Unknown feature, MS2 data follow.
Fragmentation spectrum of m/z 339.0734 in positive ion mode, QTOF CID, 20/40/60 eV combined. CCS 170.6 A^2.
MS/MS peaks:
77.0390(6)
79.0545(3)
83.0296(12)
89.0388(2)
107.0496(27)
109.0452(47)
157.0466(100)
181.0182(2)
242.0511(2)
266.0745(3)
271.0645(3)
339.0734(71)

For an [M+H]+ ion, the uncharged species has mass 339.0734 - 1.0073 = 338.0661 Da.
Formula: C14H12F2N4O2S, +3.6 ppm, RDBE 10 (one of 109 candidates at 10 ppm).
Annotated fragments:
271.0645 C13H11N4OS+, loss of CH2F2O
157.0466 C8H7F2O+, loss of C6H6N4OS
109.0452 C7H6F+, loss of C7H7FN4O2S
107.0496 C7H7O+, loss of C7H6F2N4OS
77.0390 C6H5+, loss of C8H8F2N4O2S; phenyl
Cleavage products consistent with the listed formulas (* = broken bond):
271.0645 *c1cccc(CN(C)c2nnc(-c3ccon3)s2)c1
157.0466 *Cc1cccc(OC(F)F)c1
107.0496 *Cc1cccc(O*)c1
77.0390 *c1cccc(*)c1
Thus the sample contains N-{[3-(difluoromethoxy)phenyl]methyl}-N-methyl-5-(1,2-oxazol-3-yl)-1,3,4-thiadiazol-2-amine (C14H12F2N4O2S), drawn as CN(Cc1cccc(OC(F)F)c1)c1nnc(-c2ccon2)s1.
